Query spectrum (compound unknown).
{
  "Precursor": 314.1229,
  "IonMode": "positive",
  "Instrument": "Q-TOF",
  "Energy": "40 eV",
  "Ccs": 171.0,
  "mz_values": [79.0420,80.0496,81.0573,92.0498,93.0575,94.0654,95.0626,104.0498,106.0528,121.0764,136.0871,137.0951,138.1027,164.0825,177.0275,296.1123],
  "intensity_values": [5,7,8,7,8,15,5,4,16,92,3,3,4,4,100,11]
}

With [M+H]+ as the ion type, we get M = 314.1229 - 1.0073 = 313.1156.
Got 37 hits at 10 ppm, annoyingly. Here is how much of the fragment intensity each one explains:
C13H14F3N5O +1.8 ppm, 100%
C9H16N9O2P -2.7 ppm, 100%
C12H16FN5O4 -9.6 ppm, 100%
The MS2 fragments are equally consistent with C13H14F3N5O and with C9H16N9O2P; C13H14F3N5O is the formula (+1.8 ppm, RDBE 8).
My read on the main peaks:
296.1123 C13H13F3N5+, loss of water (H2O)
177.0275 C6H4F3N2O+, loss of C7H11N3
121.0764 C7H9N2+, loss of C6H6F3N3O
92.0498 C6H6N+, loss of C7H9F3N4O
80.0496 C5H6N+, loss of C8H9F3N4O
Substructures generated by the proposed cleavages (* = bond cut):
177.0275 *C(=O)c1cnn(CC(F)(F)F)c1
121.0764 *c1ccc(N(C)C)cn1
80.0496 *c1ccc(*)nc1
Structure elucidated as CN(C)c1ccc(NC(=O)c2cnn(CC(F)(F)F)c2)nc1; its formula is C13H14F3N5O.
